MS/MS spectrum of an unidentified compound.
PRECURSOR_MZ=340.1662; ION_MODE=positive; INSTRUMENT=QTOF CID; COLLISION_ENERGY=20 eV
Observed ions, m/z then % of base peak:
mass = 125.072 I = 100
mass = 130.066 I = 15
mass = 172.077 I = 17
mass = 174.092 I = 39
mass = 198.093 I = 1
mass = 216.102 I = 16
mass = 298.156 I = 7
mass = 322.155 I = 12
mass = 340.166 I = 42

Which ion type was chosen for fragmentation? [M+H]+
Parent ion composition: C19H22N3O3+
Propose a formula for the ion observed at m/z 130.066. C9H8N+
Empirical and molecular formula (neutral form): C19H21N3O3
Which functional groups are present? amide, benzene ring, pyridine
Assigned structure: CC(=O)N1CC(CCC(=O)Nc2cccn(C)c2=O)c2ccccc21
